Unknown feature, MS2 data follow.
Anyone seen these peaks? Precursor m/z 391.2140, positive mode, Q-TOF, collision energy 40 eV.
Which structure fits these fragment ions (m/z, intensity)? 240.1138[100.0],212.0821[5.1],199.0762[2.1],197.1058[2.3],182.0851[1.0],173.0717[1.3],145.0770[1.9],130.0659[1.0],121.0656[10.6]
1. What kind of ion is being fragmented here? [M+H]+
2. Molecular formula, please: C23H26N4O2
3. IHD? 13
4. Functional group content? methoxy, urea, benzene ring, pyrazole
5. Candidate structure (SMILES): c1(OC)cccc(CN(C)C(=O)Nc2c(C)c(C3CC3)nn2-c2ccccc2)c1
